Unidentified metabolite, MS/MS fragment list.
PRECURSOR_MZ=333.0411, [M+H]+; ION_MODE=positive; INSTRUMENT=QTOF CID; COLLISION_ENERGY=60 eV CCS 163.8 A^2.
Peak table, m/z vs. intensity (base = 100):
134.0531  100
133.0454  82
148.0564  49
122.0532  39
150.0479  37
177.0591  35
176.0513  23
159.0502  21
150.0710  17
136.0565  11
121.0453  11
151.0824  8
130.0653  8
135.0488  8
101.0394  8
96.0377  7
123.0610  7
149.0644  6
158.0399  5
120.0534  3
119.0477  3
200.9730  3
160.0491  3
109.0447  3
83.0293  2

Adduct [M+H]+ -> M = 333.0411 - 1.0073 = 332.0338 Da
Allowing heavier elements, C13H15BrF2N2O fits at +0.7 ppm (RDBE 6).
Top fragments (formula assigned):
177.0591 C10H8FNO+, loss of C3H8BrFN
176.0513 C10H7FNO+, loss of C3H9BrFN
158.0399 C10H5FN+, loss of C3H11BrFNO
150.0710 C9H9FN+, loss of C4H7BrFNO
134.0531 C9H7F+, loss of C4H9BrFN2O
130.0653 C9H8N+, loss of C4H8BrF2NO
123.0610 C8H8F+, loss of C5H8BrFN2O
122.0532 C8H7F+, loss of C5H9BrFN2O
121.0453 C8H6F+, loss of C5H10BrFN2O
Substructures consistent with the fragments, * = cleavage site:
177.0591 *C(=O)N1CCc2c(*)ccc(F)c2C1
176.0513 *C(=O)N1CCc2c(*)ccc(F)c2C1
150.0710 *c1ccc(F)c2c1CCN(*)C2
Our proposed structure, O=C(NCCCF)N1CCc2c(Br)ccc(F)c2C1, matches the formula C13H15BrF2N2O.
